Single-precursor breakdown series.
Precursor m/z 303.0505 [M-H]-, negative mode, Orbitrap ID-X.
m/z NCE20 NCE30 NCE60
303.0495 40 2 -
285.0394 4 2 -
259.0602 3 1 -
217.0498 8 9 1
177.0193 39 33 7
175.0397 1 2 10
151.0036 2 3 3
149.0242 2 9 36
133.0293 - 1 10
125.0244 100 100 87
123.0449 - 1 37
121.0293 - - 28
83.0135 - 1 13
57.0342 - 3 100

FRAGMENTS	177.0193 C9H5O4-; 149.0242 C8H5O3-; 125.0244 C6H5O3-; 123.0449 C7H7O2-; 121.0293 C7H5O2-
FORMULA	C15H12O7
SMILES	O=C1c2c(O)cc(O)cc2OC(c2c(O)cccc2O)C1O
MAIN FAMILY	Lamiaceae
